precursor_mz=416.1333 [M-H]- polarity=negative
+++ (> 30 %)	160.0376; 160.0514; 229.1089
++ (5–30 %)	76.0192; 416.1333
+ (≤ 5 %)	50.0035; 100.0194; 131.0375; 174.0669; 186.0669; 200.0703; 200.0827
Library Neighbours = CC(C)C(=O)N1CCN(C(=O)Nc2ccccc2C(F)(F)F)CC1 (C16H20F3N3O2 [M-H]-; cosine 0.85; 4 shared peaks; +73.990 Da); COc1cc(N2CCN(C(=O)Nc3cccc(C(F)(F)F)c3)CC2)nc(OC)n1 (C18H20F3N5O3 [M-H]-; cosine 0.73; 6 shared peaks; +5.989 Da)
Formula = C20H18F3N5O2
Fragments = 229.1089 C12H13N4O-, 186.0669 C10H8N3O-, 174.0669 C9H8N3O-, 160.0514 C8H6N3O-, 160.0376 C7H5F3N-
Smiles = O=C(Nc1ccc(C(F)(F)F)cc1)N1CCN(c2ccc(-c3ccco3)nn2)CC1
Instrument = Orbitrap ID-X, MSn scans merged into one pseudo-MS2
Collision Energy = stepped or merged NCE 20/30/40/60
